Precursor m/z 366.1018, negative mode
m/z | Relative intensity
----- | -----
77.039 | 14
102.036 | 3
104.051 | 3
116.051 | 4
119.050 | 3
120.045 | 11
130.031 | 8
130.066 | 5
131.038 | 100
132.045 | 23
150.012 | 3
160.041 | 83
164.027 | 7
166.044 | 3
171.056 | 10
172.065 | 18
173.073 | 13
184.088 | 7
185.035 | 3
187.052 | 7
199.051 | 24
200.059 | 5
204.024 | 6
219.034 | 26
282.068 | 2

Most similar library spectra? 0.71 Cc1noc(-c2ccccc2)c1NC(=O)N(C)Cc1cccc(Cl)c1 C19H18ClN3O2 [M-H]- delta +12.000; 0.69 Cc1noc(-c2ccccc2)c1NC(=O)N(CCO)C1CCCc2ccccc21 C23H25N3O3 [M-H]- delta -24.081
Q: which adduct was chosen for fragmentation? [M-H]-
Formula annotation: C20H18ClN3O2
Structure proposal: Cc1noc(-c2ccccc2)c1NC(=O)N1CCc2c(Cl)cccc2C1
Instrument: Bruker timsTOF Pro 2
Collision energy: 40 eV
CCS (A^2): 187.9
